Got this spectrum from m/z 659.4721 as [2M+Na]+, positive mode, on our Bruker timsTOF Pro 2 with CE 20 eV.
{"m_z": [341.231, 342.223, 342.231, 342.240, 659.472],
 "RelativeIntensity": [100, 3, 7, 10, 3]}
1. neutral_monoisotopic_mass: 318.2420
2. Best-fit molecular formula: C18H30N4O
3. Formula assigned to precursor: C36H60N8NaO2+
4. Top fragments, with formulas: 341.231 C18H30N4NaO+
5. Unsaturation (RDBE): 6
